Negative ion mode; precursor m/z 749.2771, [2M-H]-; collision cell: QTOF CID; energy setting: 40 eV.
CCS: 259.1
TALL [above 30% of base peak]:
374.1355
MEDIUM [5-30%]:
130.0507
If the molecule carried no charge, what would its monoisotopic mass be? 375.1430. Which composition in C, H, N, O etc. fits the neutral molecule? C18H21N3O6. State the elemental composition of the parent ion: C36H41N6O12-. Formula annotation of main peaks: 374.1355 C18H20N3O6-, 130.0507 C5H8NO3-. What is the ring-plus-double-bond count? 10. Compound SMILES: COc1ccc(-c2noc(CCCC(=O)N3CCOC(C(=O)O)C3)n2)cc1.
